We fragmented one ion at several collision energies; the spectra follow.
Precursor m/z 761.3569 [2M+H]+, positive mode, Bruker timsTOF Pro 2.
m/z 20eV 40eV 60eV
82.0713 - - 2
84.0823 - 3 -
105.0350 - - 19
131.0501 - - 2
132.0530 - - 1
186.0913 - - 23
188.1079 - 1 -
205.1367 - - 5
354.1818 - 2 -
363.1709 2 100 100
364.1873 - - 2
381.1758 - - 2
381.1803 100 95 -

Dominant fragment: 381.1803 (C22H25N2O4+) at low energy, 363.1709 (C22H23N2O3+) at high energy.
{"fragments": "381.1803 C22H25N2O4+, 363.1709 C22H23N2O3+, 186.0913 C12H12NO+, 105.0350 C7H5O+", "formula": "C22H24N2O4", "smiles": "O=C(CCc1ccc(C(=O)O)cc1)NC1CCN(C(=O)c2ccccc2)CC1"}
